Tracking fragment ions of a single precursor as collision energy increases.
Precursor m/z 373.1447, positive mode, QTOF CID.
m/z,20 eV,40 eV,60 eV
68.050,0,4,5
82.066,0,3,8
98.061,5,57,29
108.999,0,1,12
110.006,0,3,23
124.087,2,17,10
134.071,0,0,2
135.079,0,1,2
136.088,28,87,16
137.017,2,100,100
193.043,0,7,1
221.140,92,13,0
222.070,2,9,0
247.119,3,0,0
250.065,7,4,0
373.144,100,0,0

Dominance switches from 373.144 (C17H21N6O2S+) to 137.017 (C6H5N2S+) across the collision energy range.
1. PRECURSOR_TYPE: [M+H]+
2. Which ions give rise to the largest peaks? 221.140 C11H17N4O+, 137.017 C6H5N2S+, 136.088 C7H10N3+, 124.087 C6H10N3+, 98.061 C5H8NO+
3. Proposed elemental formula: C17H20N6O2S
4. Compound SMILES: s1cccc1-c1noc(C2COCCN2Cc2nnc(C3CC3)n2C)n1
